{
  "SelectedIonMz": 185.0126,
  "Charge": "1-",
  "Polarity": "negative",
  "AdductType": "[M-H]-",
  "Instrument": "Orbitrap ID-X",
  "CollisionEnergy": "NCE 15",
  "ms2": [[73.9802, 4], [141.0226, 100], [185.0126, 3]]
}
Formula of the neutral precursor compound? C7H7ClN2O2. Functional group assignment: carboxylic acid, pyrazole, aryl chloride. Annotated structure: O=C(O)c1n[nH]c(C2CC2)c1Cl.
